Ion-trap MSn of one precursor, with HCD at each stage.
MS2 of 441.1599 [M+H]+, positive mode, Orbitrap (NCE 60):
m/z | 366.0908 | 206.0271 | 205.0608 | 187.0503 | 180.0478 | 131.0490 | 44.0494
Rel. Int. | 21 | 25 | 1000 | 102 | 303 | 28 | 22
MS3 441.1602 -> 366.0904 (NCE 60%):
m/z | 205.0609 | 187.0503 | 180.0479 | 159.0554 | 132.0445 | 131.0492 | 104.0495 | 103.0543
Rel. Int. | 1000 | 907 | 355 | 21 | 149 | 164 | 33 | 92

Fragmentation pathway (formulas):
C22H25N4O4S+ -(C3H9NO)-> C19H16N3O3S+
Q: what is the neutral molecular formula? C22H24N4O4S
Can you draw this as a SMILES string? C1CCCc2sc(NC(=O)c3cc(-c4ccccc4O)n[nH]3)c(C(=O)NCCOC)c21
